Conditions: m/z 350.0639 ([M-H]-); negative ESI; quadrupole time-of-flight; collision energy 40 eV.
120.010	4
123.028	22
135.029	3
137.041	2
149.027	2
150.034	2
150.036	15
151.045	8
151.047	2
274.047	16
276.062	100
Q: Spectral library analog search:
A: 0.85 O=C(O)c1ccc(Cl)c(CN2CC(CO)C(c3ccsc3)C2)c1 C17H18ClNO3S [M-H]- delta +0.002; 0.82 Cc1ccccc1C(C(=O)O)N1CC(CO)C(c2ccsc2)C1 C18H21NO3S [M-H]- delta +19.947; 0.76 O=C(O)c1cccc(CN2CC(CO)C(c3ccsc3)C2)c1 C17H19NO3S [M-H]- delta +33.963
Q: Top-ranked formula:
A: C17H18ClNO3S
Q: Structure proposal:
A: O=C(O)c1cccc(CN2CC(CO)C(c3ccsc3)C2)c1Cl
